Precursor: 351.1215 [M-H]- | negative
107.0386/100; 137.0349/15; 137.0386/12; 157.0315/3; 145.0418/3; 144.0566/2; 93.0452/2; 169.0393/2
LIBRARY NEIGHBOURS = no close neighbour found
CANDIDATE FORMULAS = C17H16N6O3 (+1.1 ppm), C9H17F5N6O3 (+1.6 ppm), C9H20F4N6O2S (-4.8 ppm); 86 CHNOPSFCl formulas within 10 ppm
FORMULA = C17H16N6O3
FRAGMENTS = 137.0349 C6H5N2O2-
GROUPS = amide, nitro, pyridine, pyrazole
SMILES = Cc1cc(C)n(-c2ccc(NC(=O)c3cc([N+](=O)[O-])cnc3C)cn2)n1
NAME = N-[6-(3,5-dimethyl-1H-pyrazol-1-yl)pyridin-3-yl]-2-methyl-5-nitropyridine-3-carboxamide
INSTRUMENT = Bruker timsTOF Pro 2
COLLISION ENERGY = 60 eV
CCS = 189.5
